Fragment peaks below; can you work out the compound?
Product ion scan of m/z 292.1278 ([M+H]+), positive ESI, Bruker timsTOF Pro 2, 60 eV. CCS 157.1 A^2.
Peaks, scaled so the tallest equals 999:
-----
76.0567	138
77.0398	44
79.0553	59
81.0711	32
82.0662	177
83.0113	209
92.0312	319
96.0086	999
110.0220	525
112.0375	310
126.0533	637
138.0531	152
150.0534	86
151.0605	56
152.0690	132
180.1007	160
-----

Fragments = 126.0533 C4H7F3N+, 112.0375 C3H5F3N+, 110.0220 C3H3F3N+, 96.0086 C4H2NO2+, 92.0312 C3H4F2N+
Formula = C12H16F3N3O2
Smiles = FC(F)(F)CN1CCC(CNC(=O)c2ccon2)CC1
